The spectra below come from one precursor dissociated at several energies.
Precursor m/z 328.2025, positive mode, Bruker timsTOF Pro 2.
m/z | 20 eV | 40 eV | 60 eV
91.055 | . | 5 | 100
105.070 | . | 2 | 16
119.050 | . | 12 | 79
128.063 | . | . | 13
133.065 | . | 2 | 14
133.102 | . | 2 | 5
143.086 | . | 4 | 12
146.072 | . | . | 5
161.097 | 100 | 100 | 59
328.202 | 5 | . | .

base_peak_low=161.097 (C11H13O+); base_peak_high=91.055 (C7H7+)
1. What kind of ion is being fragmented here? [M+H]+
2. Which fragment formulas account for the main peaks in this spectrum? 161.097 C11H13O+; 143.086 C11H11+; 133.065 C9H9O+; 128.063 C10H8+; 119.050 C8H7O+; 105.070 C8H9+; 91.055 C7H7+
3. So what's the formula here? C19H25N3O2
4. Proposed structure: Cn1ccnc1C1OCCC1NCc1ccc2c(c1)CC(C)(C)O2
